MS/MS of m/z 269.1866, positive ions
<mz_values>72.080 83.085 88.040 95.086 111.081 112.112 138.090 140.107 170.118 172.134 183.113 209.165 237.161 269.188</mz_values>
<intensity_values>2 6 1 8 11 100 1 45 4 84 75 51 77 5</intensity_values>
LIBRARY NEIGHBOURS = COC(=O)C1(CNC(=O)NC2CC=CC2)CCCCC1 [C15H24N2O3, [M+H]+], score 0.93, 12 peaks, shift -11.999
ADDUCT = [M+H]+
NEUTRAL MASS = 268.1787
FORMULA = C14H24N2O3
FRAGMENTS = 237.161 C13H21N2O2+, 209.165 C12H21N2O+, 183.113 C9H15N2O2+, 172.134 C9H18NO2+, 112.112 C7H14N+
SMILES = C1CCC(CNC(=O)NC(C)C=C)(C(=O)OC)CC1
INSTRUMENT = Bruker timsTOF Pro 2
COLLISION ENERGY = 20 eV
CCS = 161.0
